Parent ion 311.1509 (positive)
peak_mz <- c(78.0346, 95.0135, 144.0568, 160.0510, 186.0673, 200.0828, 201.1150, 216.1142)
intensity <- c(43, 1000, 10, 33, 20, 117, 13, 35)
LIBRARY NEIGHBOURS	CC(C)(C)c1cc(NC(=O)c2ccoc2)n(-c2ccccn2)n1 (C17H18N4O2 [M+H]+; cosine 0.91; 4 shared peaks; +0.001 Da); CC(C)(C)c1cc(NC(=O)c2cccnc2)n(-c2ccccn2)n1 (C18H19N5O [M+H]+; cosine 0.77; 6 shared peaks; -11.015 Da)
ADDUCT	[M+H]+
FORMULA	C17H18N4O2
FRAGMENTS	200.0828 C11H10N3O+; 95.0135 C5H3O2+; 78.0346 C5H4N+
GROUPS	amide, pyridine, furan, pyrazole
SMILES	CC(C)(C)c1cc(NC(=O)c2ccco2)n(-c2ccccn2)n1
INSTRUMENT	Bruker timsTOF Pro 2
COLLISION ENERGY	60 eV
CCS	176.2
